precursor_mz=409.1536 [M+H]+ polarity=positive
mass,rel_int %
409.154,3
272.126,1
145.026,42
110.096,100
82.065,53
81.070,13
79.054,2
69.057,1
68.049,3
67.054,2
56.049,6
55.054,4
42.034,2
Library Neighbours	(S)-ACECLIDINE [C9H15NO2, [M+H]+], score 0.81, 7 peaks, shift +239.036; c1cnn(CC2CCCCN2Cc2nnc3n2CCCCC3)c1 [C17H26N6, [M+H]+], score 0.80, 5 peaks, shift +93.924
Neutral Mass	408.1461
Formula	C21H20F4N2O2
Fragments	145.026 C7H4F3+, 110.096 C7H12N+, 82.065 C5H8N+, 81.070 C6H9+, 68.049 C4H6N+, 56.049 C3H6N+, 55.054 C4H7+
Rdbe	11
Smiles	O=C(OC1CN2CCC1CC2)N(Cc1cc(F)c(F)c(F)c1)c1cccc(F)c1
Name	Tarafenacin
Instrument	Orbitrap ID-X
Collision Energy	NCE 45
